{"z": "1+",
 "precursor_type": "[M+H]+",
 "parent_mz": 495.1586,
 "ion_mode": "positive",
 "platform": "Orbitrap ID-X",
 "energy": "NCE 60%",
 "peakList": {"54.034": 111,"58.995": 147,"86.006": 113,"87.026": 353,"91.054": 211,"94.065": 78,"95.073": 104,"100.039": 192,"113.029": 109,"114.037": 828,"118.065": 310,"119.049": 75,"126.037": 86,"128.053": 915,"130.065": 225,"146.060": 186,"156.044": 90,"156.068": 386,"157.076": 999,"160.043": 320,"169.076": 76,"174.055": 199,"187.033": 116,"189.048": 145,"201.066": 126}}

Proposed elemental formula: C26H26N2O6S
Identify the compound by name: Carindacillin
Give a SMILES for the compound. N(C(=O)C(C(=O)Oc1ccc2c(c1)CCC2)c1ccccc1)C1C(=O)N2C1SC(C)(C)C2C(=O)O
